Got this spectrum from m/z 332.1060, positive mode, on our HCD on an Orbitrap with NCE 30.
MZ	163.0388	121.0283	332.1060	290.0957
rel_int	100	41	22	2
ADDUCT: [M+H]+
FORMULA: C16H17N3O3S
SMILES: C(=O)(Nc1nnc(C2CCCC2)s1)c1cccc(OC(C)=O)c1
NAME: 3-[(5-cyclopentyl-1,3,4-thiadiazol-2-yl)carbamoyl]phenyl acetate
